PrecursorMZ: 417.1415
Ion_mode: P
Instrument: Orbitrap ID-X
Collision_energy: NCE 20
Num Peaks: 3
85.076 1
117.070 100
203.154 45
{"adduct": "[M+H]+", "formula": "C20H24N4O2S2", "smiles": "NS(=O)(=O)c1ccc(NC(=S)N2CCN(CC=Cc3ccccc3)CC2)cc1"}
